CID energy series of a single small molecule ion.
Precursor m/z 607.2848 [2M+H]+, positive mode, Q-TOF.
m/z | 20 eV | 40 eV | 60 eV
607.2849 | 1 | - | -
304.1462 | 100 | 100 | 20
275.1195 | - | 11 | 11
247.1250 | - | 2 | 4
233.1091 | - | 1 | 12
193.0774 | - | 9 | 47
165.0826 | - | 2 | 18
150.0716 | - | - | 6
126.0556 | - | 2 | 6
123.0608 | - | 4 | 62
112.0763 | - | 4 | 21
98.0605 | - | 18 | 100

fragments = 275.1195 C15H16FN2O2+, 193.0774 C10H10FN2O+, 165.0826 C9H10FN2+, 123.0608 C8H8F+, 112.0763 C6H10NO+, 98.0605 C5H8NO+
formula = C16H18FN3O2
smiles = Cc1cccc(Cc2noc(C3(C)CCC(=O)NC3)n2)c1F
